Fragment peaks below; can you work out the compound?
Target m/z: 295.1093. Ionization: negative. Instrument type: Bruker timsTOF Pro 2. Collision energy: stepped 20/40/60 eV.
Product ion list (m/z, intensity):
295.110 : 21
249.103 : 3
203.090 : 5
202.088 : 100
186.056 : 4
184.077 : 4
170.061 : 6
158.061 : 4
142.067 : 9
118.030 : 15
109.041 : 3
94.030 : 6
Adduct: [M-H]-
Neutral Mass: 296.1161
Precursor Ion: C17H15N2O3-
Fragments: 202.088 C12H12NO2-, 142.067 C10H8N-, 94.030 C5H4NO-
Formula: C17H16N2O3
Rdbe: 11
Groups: amide; methoxy; benzene ring; furan
Name: N-[(furan-2-yl)(2-methoxyphenyl)methyl]-1H-pyrrole-2-carboxamide
Smiles: COc1ccccc1C(NC(=O)c1ccc[nH]1)c1ccco1
